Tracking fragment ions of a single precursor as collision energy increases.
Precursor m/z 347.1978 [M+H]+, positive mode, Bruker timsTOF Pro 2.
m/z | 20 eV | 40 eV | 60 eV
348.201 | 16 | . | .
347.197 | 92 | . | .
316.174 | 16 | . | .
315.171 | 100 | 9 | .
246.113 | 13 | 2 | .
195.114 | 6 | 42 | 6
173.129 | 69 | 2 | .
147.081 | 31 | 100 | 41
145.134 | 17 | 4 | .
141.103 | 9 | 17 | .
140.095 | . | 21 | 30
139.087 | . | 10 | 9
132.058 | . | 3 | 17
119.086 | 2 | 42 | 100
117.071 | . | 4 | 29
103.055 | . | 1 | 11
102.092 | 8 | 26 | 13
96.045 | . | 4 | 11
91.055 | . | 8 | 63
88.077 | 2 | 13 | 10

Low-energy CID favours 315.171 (C18H23N2O3+), whereas high-energy CID favours 119.086 (C9H11+).
What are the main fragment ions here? 315.171 C18H23N2O3+, 246.113 C14H16NO3+, 195.114 C10H15N2O2+, 173.129 C8H17N2O2+, 147.081 C10H11O+, 145.134 C7H17N2O+, 141.103 C7H13N2O+, 140.095 C7H12N2O+
Formula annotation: C19H26N2O4
Structural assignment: N1(CCOC)CCCN(C(=O)C2CCc3cc(C)ccc3O2)CC1=O
